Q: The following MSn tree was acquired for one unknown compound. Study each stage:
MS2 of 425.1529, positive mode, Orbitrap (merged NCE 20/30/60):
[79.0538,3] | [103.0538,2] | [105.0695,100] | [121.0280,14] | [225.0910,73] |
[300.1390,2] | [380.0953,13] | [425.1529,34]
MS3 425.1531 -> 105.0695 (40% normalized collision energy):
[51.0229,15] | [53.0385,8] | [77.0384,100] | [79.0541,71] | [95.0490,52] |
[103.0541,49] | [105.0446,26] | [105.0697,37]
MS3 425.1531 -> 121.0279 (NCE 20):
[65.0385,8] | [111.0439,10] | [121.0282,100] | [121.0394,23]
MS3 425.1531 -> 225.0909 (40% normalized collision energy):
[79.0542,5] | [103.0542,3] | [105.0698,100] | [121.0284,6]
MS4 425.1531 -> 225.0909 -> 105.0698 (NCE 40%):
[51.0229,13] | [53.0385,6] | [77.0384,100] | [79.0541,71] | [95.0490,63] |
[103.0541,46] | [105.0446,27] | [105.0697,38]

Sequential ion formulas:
C23H25N2O4S+ -(C15H16N2O4S)-> C8H9+
C23H25N2O4S+ -(C16H20N2O2S)-> C7H5O2+
C23H25N2O4S+ -(C8H12N2O2S)-> C15H13O2+ -(C7H4O2)-> C8H9+
Adduct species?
[M+H]+
Formula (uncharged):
C23H24N2O4S
Structure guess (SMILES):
CN(C)S(=O)(=O)c1ccc(NC(=O)c2ccc(OCCc3ccccc3)cc2)cc1
